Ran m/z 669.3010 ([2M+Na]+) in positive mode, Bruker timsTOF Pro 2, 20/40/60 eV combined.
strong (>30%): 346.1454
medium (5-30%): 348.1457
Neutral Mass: 323.1555
Formula: C17H25NO3S
Fragments: 346.1454 C17H25NNaO3S+
